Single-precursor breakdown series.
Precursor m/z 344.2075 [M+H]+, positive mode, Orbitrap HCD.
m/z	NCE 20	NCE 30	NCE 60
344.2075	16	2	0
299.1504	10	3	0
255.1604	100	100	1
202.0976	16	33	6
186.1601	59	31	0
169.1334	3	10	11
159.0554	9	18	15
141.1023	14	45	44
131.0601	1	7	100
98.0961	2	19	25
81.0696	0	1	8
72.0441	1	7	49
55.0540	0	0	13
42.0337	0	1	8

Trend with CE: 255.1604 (C15H19N4+) dominant early, 131.0601 (C8H7N2+) dominant late.
- For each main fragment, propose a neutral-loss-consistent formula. 255.1604 C15H19N4+, 202.0976 C11H12N3O+, 186.1601 C9H20N3O+, 169.1334 C9H17N2O+, 159.0554 C9H7N2O+, 141.1023 C7H13N2O+, 131.0601 C8H7N2+, 98.0961 C6H12N+
- Which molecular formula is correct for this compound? C18H25N5O2
- Connectivity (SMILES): CN(C)C(=O)N1CCN(C(=O)Cc2[nH]nc3ccccc23)C(C)(C)C1
